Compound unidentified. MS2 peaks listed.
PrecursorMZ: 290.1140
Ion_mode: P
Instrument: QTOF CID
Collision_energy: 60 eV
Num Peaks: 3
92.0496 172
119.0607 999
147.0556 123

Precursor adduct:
[M+H]+
From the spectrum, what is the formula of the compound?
C14H15N3O4
Tentative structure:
O=C(O)CN(C(=O)Cn1c(=O)[nH]c2ccccc21)C1CC1
What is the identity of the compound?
2-[N-cyclopropyl-2-(2-oxo-2,3-dihydro-1H-1,3-benzodiazol-1-yl)acetamido]acetic acid
